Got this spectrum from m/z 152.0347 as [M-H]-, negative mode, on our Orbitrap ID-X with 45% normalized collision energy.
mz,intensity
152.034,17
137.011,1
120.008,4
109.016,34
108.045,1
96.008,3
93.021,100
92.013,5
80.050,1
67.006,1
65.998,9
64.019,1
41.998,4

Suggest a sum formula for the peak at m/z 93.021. C5H3NO-. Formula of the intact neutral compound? C7H7NO3. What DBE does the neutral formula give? 5. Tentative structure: COC(=O)c1ccc(O)cn1.
